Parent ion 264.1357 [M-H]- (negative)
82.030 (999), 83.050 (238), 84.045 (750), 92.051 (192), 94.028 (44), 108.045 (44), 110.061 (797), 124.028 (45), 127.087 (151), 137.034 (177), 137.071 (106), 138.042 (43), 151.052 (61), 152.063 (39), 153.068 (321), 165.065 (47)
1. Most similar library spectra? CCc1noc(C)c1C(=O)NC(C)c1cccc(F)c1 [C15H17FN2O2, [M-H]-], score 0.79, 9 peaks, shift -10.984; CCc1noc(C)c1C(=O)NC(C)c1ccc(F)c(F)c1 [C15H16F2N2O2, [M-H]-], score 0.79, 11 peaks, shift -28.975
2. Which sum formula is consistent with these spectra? C13H19N3O3
3. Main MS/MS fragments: 153.068 C7H9N2O2-; 110.061 C6H8NO-; 84.045 C4H6NO-; 83.050 C5H7O-; 82.030 C4H4NO-
4. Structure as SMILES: CCc1noc(C)c1C(=O)NCCNC(=O)C1CC1
5. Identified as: N-[2-(cyclopropylformamido)ethyl]-3-ethyl-5-methyl-1,2-oxazole-4-carboxamide
6. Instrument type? Bruker timsTOF Pro 2
7. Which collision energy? 40 eV
8. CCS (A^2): 165.2
